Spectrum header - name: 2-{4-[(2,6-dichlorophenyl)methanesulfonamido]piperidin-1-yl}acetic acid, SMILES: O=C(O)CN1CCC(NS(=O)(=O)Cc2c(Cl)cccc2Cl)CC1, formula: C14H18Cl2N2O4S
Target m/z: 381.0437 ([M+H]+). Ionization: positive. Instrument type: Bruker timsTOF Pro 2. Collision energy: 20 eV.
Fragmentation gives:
88.040|0.07
96.081|0.03
142.087|0.80
157.097|0.02
158.977|0.47
300.056|0.06
317.082|0.08
335.038|0.02
381.045|1.00
